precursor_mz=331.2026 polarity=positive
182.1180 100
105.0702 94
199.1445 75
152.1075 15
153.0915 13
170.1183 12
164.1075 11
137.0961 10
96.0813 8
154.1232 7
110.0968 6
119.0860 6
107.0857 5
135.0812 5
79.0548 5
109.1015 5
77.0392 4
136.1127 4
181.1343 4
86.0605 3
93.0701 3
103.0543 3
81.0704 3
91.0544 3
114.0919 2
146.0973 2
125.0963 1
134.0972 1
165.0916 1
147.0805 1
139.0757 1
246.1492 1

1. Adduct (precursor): [M+H]+
2. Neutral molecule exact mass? 330.1943
3. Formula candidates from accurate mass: C12H26N8OS (+0.9 ppm), C19H26N2O3 (+3.0 ppm), C17H23FN6 (-4.5 ppm), C16H27F5O (-8.7 ppm); 25 CHNOPSFCl formulas within 10 ppm
4. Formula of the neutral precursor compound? C19H26N2O3
5. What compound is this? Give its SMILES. Cc1ccc(CC(=O)N2CCC(C3OCCC3C(N)=O)CC2)cc1
6. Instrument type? Bruker timsTOF Pro 2
7. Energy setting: 40 eV
8. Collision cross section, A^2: 181.9
